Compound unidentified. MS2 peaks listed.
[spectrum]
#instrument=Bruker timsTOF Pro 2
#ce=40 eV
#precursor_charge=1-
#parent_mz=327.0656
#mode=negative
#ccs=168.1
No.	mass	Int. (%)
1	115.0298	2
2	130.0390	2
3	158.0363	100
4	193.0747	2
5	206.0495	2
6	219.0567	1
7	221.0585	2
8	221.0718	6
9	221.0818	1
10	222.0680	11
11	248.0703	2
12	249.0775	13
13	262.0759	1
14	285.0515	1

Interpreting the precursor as [M-H]- gives M = 327.0656 + 1.0073, i.e. 328.0729 Da.
Mass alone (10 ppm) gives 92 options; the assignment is C16H13ClN4O2, error +0.5 ppm, RDBE 12.
Formulas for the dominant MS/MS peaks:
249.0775 C14H9N4O-, loss of C2H3ClO
221.0718 C14H9N2O-, loss of C2H3ClN2O
158.0363 C8H4N3O-, loss of C8H8ClNO
The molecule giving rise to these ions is CC(=O)Nc1ccc(Cl)c(C(=O)Nc2ccc3c[nH]nc3c2)c1 (C16H13ClN4O2).
